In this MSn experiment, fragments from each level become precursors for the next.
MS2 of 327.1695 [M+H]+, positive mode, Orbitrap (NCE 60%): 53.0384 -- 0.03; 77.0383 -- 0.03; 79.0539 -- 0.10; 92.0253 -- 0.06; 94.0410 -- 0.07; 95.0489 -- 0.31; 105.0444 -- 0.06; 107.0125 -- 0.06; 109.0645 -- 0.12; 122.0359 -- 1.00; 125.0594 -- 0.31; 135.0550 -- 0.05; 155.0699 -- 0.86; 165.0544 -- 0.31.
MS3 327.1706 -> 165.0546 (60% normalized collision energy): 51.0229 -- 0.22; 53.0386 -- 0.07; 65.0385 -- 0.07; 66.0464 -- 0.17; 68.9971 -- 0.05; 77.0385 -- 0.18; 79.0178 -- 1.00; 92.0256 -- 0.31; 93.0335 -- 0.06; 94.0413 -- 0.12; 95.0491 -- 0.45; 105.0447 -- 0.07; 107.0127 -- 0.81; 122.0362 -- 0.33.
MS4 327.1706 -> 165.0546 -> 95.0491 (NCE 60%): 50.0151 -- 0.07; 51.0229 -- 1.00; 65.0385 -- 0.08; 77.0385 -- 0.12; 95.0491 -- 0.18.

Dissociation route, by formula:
C19H23N2O3+ -(C10H14N2)-> C9H9O3+ -(C3H2O2)-> C6H7O+
{"formula": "C19H22N2O3", "name": "1-(3,5-dimethoxybenzoyl)-N-phenylpyrrolidin-3-amine", "smiles": "c1(OC)cc(OC)cc(C(=O)N2CCC(Nc3ccccc3)C2)c1"}
